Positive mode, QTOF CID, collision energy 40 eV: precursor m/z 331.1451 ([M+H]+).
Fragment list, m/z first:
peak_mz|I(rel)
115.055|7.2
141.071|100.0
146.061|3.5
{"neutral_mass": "330.1368", "formula": "C21H18N2O2", "smiles": "O=C1CC(C(=O)NCc2ccc3ccccc3c2)c2ccccc2N1"}
